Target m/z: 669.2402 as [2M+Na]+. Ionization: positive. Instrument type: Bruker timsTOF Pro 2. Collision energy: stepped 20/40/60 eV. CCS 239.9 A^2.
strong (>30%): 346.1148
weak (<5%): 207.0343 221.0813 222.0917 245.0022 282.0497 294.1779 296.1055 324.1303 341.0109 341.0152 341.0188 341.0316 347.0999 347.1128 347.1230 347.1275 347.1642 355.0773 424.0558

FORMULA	C16H16F3N3O
SMILES	O=C(c1cncn1-c1ccccc1)N1CCCC(C(F)(F)F)C1
